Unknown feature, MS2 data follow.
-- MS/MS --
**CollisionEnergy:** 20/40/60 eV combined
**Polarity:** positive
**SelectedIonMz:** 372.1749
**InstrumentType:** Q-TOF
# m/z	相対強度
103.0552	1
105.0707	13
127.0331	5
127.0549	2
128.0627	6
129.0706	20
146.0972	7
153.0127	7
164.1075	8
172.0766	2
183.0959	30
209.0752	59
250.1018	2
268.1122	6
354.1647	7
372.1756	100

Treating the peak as [M+H]+ leaves a neutral of 372.1749 - 1.0073 = 371.1676 Da.
Mass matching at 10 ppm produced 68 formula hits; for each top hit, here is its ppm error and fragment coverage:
C17H26FN3O3S -0.7 ppm, 95%
C20H25N3O2S +2.4 ppm, 99%
C12H21N9O5 +2.9 ppm, 93%
C18H27FNO4P +3.9 ppm, 93%
Consensus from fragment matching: C20H25N3O2S (+2.4 ppm error, RDBE 10).
Reading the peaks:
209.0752 C10H13N2OS+, loss of C10H13NO
183.0959 C9H15N2S+, loss of C11H11NO2
164.1075 C10H14NO+, loss of C10H12N2OS
129.0706 C10H9+, loss of C10H17N3O2S
105.0707 C8H9+, loss of C12H17N3O2S
Fragment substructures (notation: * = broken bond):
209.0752 *C(=O)Nc1nc2c(s1)CC(C)(C)CC2
183.0959 *Nc1nc2c(s1)CC(C)(C)CC2
164.1075 *N1CC(O)CC1c1ccccc1
105.0707 *CC(*)c1ccccc1
Output: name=N-(6,6-dimethyl-4,5,6,7-tetrahydro-1,3-benzothiazol-2-yl)-4-hydroxy-2-phenylpyrrolidine-1-carboxamide; formula=C20H25N3O2S; smiles=CC1(C)CCc2nc(NC(=O)N3CC(O)CC3c3ccccc3)sc2C1
